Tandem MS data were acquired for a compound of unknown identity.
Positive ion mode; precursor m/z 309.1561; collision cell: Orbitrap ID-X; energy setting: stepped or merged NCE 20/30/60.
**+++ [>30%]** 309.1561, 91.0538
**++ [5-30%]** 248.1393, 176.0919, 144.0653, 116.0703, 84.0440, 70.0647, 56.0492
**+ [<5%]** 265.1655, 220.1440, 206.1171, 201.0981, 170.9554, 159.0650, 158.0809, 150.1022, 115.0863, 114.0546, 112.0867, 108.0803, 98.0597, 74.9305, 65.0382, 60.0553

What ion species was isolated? [M+H]+
Formula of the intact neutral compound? C14H20N4O4
Can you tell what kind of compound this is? Benzenoids > Benzene and substituted derivatives > Benzyloxycarbonyls
Functional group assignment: carboxylic acid, carbamate, guanidine, benzene ring
Write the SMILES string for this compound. NC(N)=NCCCC(NC(=O)OCc1ccccc1)C(=O)O
